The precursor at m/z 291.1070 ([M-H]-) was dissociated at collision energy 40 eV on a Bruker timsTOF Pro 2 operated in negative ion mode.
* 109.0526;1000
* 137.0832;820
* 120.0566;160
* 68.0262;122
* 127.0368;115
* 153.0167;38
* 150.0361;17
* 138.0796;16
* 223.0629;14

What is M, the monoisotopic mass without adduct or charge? 292.1136. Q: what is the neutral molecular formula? C14H14F2N4O. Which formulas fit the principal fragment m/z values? 153.0167 C8H3F2O-; 137.0832 C6H9N4-; 127.0368 C7H5F2-; 120.0566 C6H6N3-; 68.0262 C2H2N3-. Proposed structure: C1CCC1(NC(=O)Cc1cccc(F)c1F)c1nnc[nH]1. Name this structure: 2-(2,3-difluorophenyl)-N-[1-(4H-1,2,4-triazol-3-yl)cyclobutyl]acetamide.
